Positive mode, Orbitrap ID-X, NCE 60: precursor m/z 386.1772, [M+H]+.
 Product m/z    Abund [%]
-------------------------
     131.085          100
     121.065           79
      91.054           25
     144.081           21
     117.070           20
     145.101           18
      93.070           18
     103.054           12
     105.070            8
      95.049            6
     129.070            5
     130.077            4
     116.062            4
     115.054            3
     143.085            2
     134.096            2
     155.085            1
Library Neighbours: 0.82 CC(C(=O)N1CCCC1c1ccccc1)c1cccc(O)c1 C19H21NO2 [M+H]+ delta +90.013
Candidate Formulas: C15H24FN7O2S (+0.8 ppm), C15H32NO6PS (+2.9 ppm), C22H27NO3S (-3.2 ppm), C20H21F2N5O (-3.9 ppm); 36 CHNOPSFCl formulas within 5 ppm
Formula: C22H27NO3S
Diagnostic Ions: 91.054 = benzyl/tropylium
Smiles: CCS(=O)(=O)c1ccc(C(C)NC(=O)C2(c3cccc(C)c3)CCC2)cc1
